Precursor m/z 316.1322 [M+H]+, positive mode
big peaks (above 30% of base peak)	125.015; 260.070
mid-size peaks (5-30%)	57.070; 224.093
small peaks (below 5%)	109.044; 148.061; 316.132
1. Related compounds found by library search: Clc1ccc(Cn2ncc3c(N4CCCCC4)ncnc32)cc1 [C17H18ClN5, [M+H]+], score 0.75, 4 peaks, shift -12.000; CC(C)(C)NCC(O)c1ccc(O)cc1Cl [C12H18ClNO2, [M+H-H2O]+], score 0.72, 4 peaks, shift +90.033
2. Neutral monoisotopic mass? 315.1251
3. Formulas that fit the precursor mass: C11H23F2N3OS2 (-0.4 ppm), C16H18ClN5 (-0.5 ppm), C8H22ClN7O2S (+1.6 ppm); 21 CHNOPSFCl formulas within 5 ppm
4. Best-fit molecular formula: C16H18ClN5
5. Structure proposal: CCC(C)Nc1ncnc2c1cnn2Cc1ccc(Cl)cc1
6. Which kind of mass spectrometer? Orbitrap ID-X
7. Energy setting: NCE 45
